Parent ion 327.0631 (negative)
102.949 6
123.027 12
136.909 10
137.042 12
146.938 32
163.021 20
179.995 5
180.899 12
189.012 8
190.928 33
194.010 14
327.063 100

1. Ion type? [M-H]-
2. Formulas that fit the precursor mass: C17H16N2OS2 (-0.1 ppm), C14H12ClF3N4 (+0.4 ppm), C15H17ClO6 (-3.0 ppm); 43 CHNOPSFCl formulas within 5 ppm
3. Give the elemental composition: C17H16N2OS2
4. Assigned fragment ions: 189.012 C9H5N2OS-; 163.021 C9H7OS-; 137.042 C8H9S-; 123.027 C7H7S-
5. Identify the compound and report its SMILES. Cc1ccc(SCC(=O)Nc2ccc3nc(C)sc3c2)cc1
6. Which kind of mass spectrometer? Orbitrap ID-X
7. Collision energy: NCE 20%
